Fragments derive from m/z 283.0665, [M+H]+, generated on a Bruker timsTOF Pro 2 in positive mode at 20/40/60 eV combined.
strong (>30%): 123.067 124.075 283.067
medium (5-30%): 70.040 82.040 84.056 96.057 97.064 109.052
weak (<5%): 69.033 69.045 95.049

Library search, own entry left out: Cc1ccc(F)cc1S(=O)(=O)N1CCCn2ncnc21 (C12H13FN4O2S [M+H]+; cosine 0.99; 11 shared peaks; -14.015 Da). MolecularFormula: C11H11FN4O2S. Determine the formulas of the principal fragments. 84.056 C3H6N3+, 82.040 C3H4N3+, 70.040 C2H4N3+. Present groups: sulfonamide; benzene ring; aryl fluoride. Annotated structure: O=S(=O)(c1ccc(F)cc1)N1CCCn2ncnc21.
